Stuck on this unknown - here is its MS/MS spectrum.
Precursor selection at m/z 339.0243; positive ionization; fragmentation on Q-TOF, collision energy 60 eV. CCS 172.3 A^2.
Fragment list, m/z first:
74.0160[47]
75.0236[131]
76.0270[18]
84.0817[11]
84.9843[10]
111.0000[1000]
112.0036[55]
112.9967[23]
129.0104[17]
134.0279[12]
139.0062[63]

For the [M+H]+ case the neutral comes to 339.0243 - 1.0073 = 338.0170 Da.
My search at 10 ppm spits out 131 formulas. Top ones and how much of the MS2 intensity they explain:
C10H13ClFN4O2PS +0.2 ppm, 100%
C9H9ClF2N6O2S +1.8 ppm, 100%
C8H9F2N6O3PS +2.3 ppm, 100%
C11H15ClN2O4S2 +2.5 ppm, 100%
C10H15N2O5PS2 +3.0 ppm, 100%
Explained-intensity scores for C11H15ClN2O4S2 and C10H15N2O5PS2 are indistinguishable; the molecular formula is C11H15ClN2O4S2 (+2.5 ppm, RDBE 5).
Given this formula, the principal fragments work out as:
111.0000 C6H4Cl+, loss of C5H12N2O4S2
75.0236 C6H3+, loss of C5H13ClN2O4S2
74.0160 C6H2+, loss of C5H14ClN2O4S2
Cleavage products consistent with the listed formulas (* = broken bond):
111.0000 *c1cccc(Cl)c1
75.0236 *c1cccc(*)c1
74.0160 *c1cccc(*)c1
Record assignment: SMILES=O=S(=O)(NCCN1CCCS1(=O)=O)c1cccc(Cl)c1; formula=C11H15ClN2O4S2
